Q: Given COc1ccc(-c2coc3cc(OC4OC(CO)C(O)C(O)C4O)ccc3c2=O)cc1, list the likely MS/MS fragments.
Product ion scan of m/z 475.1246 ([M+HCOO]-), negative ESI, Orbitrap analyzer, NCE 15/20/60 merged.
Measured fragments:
- Large (>30%): 252.0416 [C15H8O4-], 267.0648 [C16H11O4-]
- Medium (5-30%): 44.9978 [CHO2-]
- Small (<5%): 475.1246
